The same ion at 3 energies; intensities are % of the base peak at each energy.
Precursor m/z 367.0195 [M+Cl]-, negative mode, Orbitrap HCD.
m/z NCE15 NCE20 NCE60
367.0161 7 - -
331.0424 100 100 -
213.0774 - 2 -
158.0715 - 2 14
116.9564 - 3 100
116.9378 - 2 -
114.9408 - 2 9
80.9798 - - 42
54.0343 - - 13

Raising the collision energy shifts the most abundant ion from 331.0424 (C15H12ClN4OS-) to 116.9564 (C4H2ClS-).
Write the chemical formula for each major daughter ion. 331.0424 C15H12ClN4OS-; 158.0715 C9H8N3-; 116.9564 C4H2ClS-; 80.9798 C4HS-. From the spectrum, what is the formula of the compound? C15H13ClN4OS. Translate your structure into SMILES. Cn1nc(-c2ccncc2)cc1CNC(=O)c1ccc(Cl)s1.
